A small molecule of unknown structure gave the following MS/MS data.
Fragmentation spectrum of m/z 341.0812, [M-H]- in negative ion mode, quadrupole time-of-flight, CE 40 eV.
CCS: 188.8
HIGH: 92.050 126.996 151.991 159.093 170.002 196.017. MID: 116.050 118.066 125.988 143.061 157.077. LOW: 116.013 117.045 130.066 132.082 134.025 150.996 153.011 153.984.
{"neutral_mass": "342.0884", "fragments": "151.991 C7H3ClNO-, 126.996 C6H4ClO-, 92.050 C6H6N-", "formula": "C17H15ClN4O2", "rdbe": "12", "groups": "amide; phenol; benzene ring; aryl chloride", "smiles": "CC(NC(=O)c1ccc(O)c(Cl)c1)c1cn(-c2ccccc2)nn1", "name": "3-chloro-4-hydroxy-N-[1-(1-phenyl-1H-1,2,3-triazol-4-yl)ethyl]benzamide"}
